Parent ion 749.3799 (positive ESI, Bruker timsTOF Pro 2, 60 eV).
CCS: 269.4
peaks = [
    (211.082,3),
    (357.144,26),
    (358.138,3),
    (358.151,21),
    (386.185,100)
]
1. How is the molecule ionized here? [2M+Na]+
2. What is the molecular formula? C22H25N3O2
3. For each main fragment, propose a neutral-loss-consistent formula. 386.185 C22H25N3NaO2+
4. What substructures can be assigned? amide, benzene ring, pyridine, indole
5. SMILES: CCOc1cccc2[nH]cc(CC(=O)NCC3(c4ccccn4)CCC3)c12
